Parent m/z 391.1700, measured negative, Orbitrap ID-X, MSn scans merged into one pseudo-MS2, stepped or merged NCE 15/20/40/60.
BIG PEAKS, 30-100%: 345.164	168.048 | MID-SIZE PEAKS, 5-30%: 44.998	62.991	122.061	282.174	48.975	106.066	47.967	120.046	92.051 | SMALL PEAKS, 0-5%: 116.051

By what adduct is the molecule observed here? [M+HCOO]-. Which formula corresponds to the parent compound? C19H26N2O2S. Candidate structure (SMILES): C[S+]([O-])Cc1ccccc1NC(=O)NC1CC2CC1C1CCCC21.
